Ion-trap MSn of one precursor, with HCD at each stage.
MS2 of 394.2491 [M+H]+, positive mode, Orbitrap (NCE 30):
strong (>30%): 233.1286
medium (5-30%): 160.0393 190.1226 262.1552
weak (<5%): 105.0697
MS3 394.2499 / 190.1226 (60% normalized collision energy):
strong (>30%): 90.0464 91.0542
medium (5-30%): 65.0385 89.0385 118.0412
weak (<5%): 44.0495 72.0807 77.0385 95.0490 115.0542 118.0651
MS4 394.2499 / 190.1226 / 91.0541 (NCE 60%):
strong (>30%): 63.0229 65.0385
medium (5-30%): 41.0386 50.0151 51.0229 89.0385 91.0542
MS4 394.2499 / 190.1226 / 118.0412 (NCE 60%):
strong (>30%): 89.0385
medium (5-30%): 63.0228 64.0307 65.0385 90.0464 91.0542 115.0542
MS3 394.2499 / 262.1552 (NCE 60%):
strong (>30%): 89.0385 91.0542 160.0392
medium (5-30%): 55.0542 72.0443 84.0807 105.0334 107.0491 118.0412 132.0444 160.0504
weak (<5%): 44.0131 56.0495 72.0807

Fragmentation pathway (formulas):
C24H32N3O2+, minus C12H16N2O gives C12H16NO+, minus C5H9NO gives C7H7+
C24H32N3O2+, minus C12H16N2O gives C12H16NO+, minus C4H10N gives C8H6O+
C24H32N3O2+, minus C10H12 gives C14H20N3O2+
Elemental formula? C24H31N3O2. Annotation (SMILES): CCN(CC)C(=O)c1ccc(CNC(=O)N2CC(C)(C)C2c2ccccc2)cc1.
